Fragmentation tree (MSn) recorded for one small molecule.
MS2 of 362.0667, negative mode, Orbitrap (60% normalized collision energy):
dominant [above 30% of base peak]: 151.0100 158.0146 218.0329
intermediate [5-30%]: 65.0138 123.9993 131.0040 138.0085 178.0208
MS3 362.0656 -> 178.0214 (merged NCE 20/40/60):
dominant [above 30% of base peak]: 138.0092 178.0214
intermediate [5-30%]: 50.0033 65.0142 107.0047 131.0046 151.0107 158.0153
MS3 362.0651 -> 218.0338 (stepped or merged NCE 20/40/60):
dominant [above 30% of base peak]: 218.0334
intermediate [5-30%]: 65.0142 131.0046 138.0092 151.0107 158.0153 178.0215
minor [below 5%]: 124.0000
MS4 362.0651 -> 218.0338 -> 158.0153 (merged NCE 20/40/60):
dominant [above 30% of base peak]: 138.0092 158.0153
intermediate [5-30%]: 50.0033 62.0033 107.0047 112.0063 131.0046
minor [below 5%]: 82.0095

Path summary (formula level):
C16H8F4N5O- -(C8H6F2N2O)-> C8H2F2N3-
C16H8F4N5O- -(C8H4N2O)-> C8H4F4N3- -(F3H3)-> C8HFN3-
Adduct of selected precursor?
[M-H]-
Deduce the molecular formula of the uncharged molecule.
C16H9F4N5O
Predicted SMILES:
N#Cc1ccc(NC(=O)c2cc3nc(C(F)F)cc(C(F)F)n3n2)cc1
